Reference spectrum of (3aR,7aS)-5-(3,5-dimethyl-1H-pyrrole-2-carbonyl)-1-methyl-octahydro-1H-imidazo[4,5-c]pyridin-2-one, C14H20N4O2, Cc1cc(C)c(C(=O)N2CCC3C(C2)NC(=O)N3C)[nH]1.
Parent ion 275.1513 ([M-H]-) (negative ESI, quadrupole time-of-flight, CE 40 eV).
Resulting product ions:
30-100%: 80.051 137.072 154.097
5-30%: 73.041 94.065 119.062 201.101 218.131
